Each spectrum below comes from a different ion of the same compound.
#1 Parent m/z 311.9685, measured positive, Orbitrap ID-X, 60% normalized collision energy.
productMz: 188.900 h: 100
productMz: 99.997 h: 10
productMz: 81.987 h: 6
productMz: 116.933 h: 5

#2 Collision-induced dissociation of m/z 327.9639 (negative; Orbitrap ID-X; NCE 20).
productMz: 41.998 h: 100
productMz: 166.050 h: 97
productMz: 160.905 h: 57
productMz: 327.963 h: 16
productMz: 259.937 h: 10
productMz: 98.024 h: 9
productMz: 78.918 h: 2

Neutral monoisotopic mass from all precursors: 328.9718 from 311.9685 as [M+H-H2O]+; 328.9712 from 327.9639 as [M-H]-.
Formula: C12H12BrNO3S
Fragments: from the [M+H-H2O]+ precursor, 188.900 C5H2BrOS+, 81.987 C4H2S+
Smiles: CC(O)(CNC(=O)c1cc(Br)cs1)c1ccco1
